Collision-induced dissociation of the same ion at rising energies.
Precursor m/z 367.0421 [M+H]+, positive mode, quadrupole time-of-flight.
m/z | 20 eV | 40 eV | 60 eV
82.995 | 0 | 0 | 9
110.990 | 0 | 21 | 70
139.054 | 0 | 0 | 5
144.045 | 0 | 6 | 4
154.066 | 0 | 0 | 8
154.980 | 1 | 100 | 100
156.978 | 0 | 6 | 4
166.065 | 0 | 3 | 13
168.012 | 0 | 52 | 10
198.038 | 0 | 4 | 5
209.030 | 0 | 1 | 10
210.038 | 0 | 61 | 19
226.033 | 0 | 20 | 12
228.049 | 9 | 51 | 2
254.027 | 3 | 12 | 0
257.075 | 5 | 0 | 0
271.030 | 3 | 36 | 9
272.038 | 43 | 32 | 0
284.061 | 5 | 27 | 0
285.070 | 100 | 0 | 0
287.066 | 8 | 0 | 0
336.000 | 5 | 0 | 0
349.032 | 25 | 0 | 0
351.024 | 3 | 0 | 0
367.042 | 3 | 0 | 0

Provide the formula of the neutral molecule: C15H14N2O5S2
SMILES: CNS(=O)(=O)c1ccc2c(c1)N(C(=O)c1ccc(C(=O)O)s1)CC2
Proper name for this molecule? 5-[6-(methylsulfamoyl)-2,3-dihydro-1H-indole-1-carbonyl]thiophene-2-carboxylic acid
